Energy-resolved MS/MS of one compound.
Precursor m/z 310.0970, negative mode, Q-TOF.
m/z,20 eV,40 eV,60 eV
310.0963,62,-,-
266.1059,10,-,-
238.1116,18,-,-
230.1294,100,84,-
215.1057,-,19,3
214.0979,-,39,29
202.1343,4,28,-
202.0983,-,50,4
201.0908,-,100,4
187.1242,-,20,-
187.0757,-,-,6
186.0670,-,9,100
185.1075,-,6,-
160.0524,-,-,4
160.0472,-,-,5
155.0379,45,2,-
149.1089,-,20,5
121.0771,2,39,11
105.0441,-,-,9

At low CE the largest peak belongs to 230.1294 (C13H16N3O-); by high CE, 186.0670 (C10H8N3O-) is largest.
{"adduct": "[M-H]-", "fragments": "266.1059 C13H17ClN3O-; 238.1116 C12H17ClN3-; 230.1294 C13H16N3O-; 214.0979 C12H12N3O-; 202.1343 C12H16N3-; 202.0983 C11H12N3O-; 186.0670 C10H8N3O-; 155.0379 C7H8ClN2-", "formula": "C14H18ClN3O3", "smiles": "CC(C)c1ncc(Cl)c(C(=O)NC2(C(=O)O)CCCC2)n1"}
